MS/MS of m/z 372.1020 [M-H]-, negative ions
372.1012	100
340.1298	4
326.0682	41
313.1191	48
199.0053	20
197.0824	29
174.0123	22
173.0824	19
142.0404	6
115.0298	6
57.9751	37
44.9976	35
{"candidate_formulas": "C13H20ClN7O2S (+1.4 ppm), C13H22F2NO7P (-2.5 ppm), C20H20ClNO4 (+3.2 ppm), C19H15N7S (-4.5 ppm); 60 CHNOPSFCl formulas within 5 ppm", "formula": "C19H15N7S", "rdbe": "16", "smiles": "Cc1cccc(-c2nc3nc(C)cc(Nc4cccc5nsnc45)n3n2)c1", "instrument": "Orbitrap ID-X, MSn scans merged into one pseudo-MS2", "collision_energy": "NCE 20/40/60 merged"}
